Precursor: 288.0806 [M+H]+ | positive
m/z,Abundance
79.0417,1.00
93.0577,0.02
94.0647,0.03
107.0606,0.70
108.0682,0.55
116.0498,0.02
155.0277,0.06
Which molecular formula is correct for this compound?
C14H13N3O2S
Peak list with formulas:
155.0277 C6H7N2OS+, 108.0682 C6H8N2+, 107.0606 C6H7N2+, 79.0417 C5H5N+
Structure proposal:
N#Cc1ccc(CS(=O)(=O)NCc2cccnc2)cc1
Which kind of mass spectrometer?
Bruker timsTOF Pro 2
Collision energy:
40 eV
Collision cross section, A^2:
163.1
